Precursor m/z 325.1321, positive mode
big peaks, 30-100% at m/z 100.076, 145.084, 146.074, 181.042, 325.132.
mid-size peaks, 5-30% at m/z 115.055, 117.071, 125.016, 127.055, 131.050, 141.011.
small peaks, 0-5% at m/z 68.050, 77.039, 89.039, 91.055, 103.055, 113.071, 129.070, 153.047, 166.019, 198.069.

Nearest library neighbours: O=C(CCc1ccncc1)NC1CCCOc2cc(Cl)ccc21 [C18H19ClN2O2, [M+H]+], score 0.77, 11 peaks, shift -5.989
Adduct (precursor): [M+H]+
Which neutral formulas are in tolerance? C9H21ClN8OS (+0.2 ppm), C16H21ClN2O3 (+2.3 ppm), C14H20N4O3S (-2.4 ppm), C12H25N2O4PS (-7.5 ppm), C12H22F5O2P (-9.1 ppm); 49 CHNOPSFCl formulas within 10 ppm
What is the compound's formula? C16H21ClN2O3
Peak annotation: 181.042 C10H10ClO+; 141.011 C7H6ClO+; 131.050 C9H7O+; 127.055 C10H7+; 125.016 C7H6Cl+; 117.071 C9H9+; 115.055 C9H7+; 100.076 C5H10NO+
Any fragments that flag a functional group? 125.016 = chlorobenzyl; 91.055 = benzyl/tropylium
Output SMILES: COC1CNC(C(=O)NC2CCCOc3c(Cl)cccc32)C1
MS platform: Bruker timsTOF Pro 2
Energy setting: stepped 20/40/60 eV
Collision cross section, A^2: 180.1
